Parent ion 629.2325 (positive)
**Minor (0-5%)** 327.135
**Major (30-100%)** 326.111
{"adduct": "[2M+Na]+", "formula": "C15H17N3O4", "rdbe": "9", "instrument": "Bruker timsTOF Pro 2", "collision_energy": "40 eV", "ccs": "242.4"}
